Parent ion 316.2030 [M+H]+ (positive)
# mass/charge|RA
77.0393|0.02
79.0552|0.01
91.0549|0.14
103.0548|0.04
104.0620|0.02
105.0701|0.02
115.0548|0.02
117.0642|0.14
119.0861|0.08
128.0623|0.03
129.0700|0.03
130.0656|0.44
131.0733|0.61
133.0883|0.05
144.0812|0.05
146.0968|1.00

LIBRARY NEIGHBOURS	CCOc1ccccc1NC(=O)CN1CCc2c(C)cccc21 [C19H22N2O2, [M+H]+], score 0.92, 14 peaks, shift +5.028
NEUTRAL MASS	315.1947
FORMULA	C18H25N3O2
FRAGMENTS	146.0968 C10H12N+; 131.0733 C9H9N+; 130.0656 C9H8N+
RDBE	8
SMILES	c12c(C)cccc1CCN2CC(=O)N1CCCC(NC(C)=O)C1
INSTRUMENT	Bruker timsTOF Pro 2
COLLISION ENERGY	60 eV
CCS	175.9
